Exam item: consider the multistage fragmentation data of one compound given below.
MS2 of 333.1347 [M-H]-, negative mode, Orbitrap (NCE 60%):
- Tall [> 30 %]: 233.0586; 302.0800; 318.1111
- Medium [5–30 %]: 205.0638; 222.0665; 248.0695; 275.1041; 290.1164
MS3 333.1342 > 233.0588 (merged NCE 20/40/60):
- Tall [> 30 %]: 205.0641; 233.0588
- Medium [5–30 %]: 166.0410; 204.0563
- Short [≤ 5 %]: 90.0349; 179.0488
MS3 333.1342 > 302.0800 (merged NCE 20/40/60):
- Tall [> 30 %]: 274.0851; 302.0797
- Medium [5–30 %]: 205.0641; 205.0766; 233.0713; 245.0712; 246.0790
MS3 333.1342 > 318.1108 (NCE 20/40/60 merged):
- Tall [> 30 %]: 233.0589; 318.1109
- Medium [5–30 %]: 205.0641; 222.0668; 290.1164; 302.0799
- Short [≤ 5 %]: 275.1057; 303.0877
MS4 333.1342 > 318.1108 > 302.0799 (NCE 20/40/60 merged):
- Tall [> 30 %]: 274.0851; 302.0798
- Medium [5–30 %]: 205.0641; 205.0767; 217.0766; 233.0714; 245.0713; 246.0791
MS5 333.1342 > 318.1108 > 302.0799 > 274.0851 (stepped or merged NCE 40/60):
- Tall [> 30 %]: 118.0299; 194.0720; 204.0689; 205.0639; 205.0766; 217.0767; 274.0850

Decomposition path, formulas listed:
C19H17N4O2- -(C5H10NO)-> C14H7N3O-
C19H17N4O2- -(C2H7)-> C17H10N4O2-
C19H17N4O2- -(CH3)-> C18H14N4O2- -(CH4)-> C17H10N4O2- -(CO)-> C16H10N4O-
Formula	C19H18N4O2
Class	Phenylbenzimidazoles
Smiles	c1c(C2=NNC(=O)CC2C)ccc2nc(-c3ccc(OC)cc3)[nH]c12
Name	pimobendan
